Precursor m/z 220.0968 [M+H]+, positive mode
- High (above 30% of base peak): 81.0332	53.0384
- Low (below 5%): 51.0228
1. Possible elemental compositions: C12H13NO3 (-0.1 ppm), C10H15F2NS (+0.9 ppm), C7H14ClN5O (+3.8 ppm); 4 CHNOPSFCl formulas within 5 ppm
2. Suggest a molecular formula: C12H13NO3
3. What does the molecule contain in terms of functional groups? carboxylic acid; furan
4. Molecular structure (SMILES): Cc1cc(C(=O)O)c(C)n1Cc1ccco1
5. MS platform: Orbitrap ID-X
6. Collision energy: 60% (normalized)
